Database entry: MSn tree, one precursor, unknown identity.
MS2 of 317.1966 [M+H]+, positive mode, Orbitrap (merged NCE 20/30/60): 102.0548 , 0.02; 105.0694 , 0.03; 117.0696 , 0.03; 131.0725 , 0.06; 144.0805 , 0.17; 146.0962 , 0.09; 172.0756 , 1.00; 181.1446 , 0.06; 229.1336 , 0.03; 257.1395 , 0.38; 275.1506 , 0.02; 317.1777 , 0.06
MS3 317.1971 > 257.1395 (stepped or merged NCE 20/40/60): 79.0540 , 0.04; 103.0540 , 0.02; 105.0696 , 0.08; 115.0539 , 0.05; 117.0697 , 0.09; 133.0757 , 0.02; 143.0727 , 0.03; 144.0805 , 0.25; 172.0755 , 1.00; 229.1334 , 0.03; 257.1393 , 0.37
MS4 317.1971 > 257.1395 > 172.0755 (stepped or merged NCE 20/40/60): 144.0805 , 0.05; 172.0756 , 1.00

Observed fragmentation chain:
C17H25N4O2+ -(C3H8O)-> C14H17N4O+
Q: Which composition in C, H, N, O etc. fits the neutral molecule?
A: C17H24N4O2
Q: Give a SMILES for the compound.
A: n1nc(C(=O)NCCCOC(C)C)cn1-c1ccc(C)c(C)c1
